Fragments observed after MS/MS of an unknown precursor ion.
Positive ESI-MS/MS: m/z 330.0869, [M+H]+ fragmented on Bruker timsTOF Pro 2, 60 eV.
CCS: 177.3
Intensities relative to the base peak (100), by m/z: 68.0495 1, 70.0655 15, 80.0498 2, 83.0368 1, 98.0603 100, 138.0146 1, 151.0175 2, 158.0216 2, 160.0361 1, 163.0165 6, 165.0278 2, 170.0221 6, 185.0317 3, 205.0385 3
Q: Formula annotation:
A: C14H11F4N3O2
Q: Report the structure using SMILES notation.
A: CN1CC(c2nc(-c3ccc(C(F)(F)F)cc3F)no2)CC1=O
